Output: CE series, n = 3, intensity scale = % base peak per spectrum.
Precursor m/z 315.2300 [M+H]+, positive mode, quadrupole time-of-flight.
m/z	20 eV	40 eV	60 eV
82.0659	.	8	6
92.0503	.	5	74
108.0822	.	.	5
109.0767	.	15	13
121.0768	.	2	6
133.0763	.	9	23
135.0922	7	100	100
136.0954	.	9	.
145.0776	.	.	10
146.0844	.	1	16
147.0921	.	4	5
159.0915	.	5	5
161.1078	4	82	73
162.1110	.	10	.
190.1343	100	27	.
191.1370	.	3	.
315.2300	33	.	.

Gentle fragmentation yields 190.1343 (C11H16N3+) as the main ion, while stronger fragmentation makes 135.0922 (C8H11N2+) the main ion.
Question: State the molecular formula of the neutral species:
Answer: C17H26N6
Question: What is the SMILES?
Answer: CCCn1c(C)nnc1CN1CCN(c2cc(C)ccn2)CC1
Question: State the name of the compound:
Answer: 1-[(5-methyl-4-propyl-4H-1,2,4-triazol-3-yl)methyl]-4-(4-methylpyridin-2-yl)piperazine
